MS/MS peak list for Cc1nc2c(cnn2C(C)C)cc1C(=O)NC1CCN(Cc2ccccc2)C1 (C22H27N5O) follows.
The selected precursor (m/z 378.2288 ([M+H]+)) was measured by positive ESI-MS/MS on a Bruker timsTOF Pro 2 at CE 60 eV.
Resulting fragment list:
160.0514	100 C8H6N3O+
132.0568	71 C7H6N3+
91.0550	25 C7H7+
105.0456	13 C6H5N2+
202.0985	12 C11H12N3O+
106.0432	2
78.0349	2 C5H4N+
